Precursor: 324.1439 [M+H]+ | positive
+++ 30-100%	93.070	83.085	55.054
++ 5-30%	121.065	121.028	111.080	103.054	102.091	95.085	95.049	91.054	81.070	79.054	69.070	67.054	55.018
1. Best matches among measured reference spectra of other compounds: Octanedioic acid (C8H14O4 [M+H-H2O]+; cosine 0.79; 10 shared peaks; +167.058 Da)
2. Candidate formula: C16H21NO6
3. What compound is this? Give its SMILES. C(=O)(CCCCCCC(=O)Oc1ccc(C(=O)OC)cc1)NO
4. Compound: Remetinostat
5. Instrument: Orbitrap ID-X
6. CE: 60% (normalized)
